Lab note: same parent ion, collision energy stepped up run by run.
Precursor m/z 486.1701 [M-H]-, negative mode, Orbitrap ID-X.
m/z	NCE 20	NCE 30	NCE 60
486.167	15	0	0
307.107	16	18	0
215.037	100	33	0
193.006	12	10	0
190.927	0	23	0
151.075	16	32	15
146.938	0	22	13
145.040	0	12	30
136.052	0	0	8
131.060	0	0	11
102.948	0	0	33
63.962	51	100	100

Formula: C24H29N3O6S
Smiles: N1(C(=O)Cn2c(S(=O)(=O)Cc3cc(OC)cc(OC)c3)nc3ccccc32)CC(C)OC(C)C1
